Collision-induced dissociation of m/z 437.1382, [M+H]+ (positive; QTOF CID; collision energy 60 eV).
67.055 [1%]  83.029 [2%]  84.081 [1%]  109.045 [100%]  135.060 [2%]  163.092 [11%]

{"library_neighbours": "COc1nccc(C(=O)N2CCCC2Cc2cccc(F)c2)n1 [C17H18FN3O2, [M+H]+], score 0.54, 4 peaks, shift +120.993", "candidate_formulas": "C11H29N6O6PS2 (-4.2 ppm), C21H25FN2O3S2 (+4.3 ppm), C19H27F2O5PS (+5.6 ppm), C14H28F3N4O2PS2 (-7.8 ppm), C14H22FN6O7P (+8.6 ppm); 258 CHNOPSFCl formulas within 10 ppm", "formula": "C21H25FN2O3S2", "precursor_ion": "C21H26FN2O3S2+", "fragments": "163.092 C11H12F+; 109.045 C7H6F+", "diagnostic_ions": "109.045 = fluorobenzyl", "rdbe": "10", "smiles": "C1CC(NS(=O)(=O)c2cccs2)CCN1C(=O)C1(c2ccccc2F)CCCC1"}
